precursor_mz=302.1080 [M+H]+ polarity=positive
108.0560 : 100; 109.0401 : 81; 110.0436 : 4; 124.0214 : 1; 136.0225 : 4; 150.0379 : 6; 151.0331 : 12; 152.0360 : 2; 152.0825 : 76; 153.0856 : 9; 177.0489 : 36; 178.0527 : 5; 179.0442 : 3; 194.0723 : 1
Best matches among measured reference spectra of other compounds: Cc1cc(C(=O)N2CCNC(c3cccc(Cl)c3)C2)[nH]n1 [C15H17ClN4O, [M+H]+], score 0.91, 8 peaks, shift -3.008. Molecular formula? C14H15N5OS. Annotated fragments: 177.0489 C9H9N2S+, 152.0825 C7H10N3O+, 151.0331 C7H7N2S+, 109.0401 C5H5N2O+, 108.0560 C5H6N3+. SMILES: Cc1cc(C(=O)NCCNc2nc3ccccc3s2)[nH]n1. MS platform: Bruker timsTOF Pro 2. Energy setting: 40 eV. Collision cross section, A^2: 169.8.
